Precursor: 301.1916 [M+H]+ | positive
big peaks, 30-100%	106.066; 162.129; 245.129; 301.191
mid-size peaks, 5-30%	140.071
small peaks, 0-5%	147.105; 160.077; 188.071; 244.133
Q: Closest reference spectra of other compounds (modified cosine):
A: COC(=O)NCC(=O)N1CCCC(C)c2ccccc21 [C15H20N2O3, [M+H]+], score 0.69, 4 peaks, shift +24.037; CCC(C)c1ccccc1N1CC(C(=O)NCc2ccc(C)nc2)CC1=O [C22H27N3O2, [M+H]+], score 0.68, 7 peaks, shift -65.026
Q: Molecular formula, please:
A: C18H24N2O2
Q: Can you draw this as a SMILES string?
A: CCC(C)c1ccccc1N1CC(C(=O)NC2CC2)CC1=O
Q: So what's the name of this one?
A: 1-[2-(butan-2-yl)phenyl]-N-cyclopropyl-5-oxopyrrolidine-3-carboxamide
Q: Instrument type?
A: Bruker timsTOF Pro 2
Q: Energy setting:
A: 20 eV
Q: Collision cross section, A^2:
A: 172.7
